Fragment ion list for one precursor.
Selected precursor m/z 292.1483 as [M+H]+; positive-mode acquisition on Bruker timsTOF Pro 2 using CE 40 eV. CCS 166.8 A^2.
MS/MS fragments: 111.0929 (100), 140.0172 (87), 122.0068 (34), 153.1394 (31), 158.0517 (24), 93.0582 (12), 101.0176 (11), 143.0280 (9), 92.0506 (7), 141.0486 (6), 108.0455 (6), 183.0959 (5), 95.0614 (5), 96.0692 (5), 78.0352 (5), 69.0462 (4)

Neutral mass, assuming [M+H]+: 292.1483 - 1.0073 = 291.1410 Da.
22 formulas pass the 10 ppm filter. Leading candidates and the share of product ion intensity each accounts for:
C15H21N3OS +1.7 ppm, 97%
C12H22FN3O2S -2.2 ppm, 89%
C12H25N3OS2 -9.9 ppm, 60%
Of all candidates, C15H21N3OS explains the product ions best (+1.7 ppm, RDBE 7).
Major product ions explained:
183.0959 C9H15N2S+, loss of C6H7NO
158.0517 C6H10N2OS+, loss of C9H12N
153.1394 C9H17N2+, loss of C6H5NOS
141.0486 C6H9N2S+, loss of C9H13NO
140.0172 C6H6NOS+, loss of C9H16N2
122.0068 C6H4NS+, loss of C9H18N2O
111.0929 C6H11N2+, loss of C9H11NOS
93.0582 C6H7N+, loss of C9H15N2OS
92.0506 C6H6N+, loss of C9H16N2OS
With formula C15H21N3OS, the structure that explains the spectrum is CC(C)c1cnc(S(=O)Cc2ccccn2)n1C(C)C.
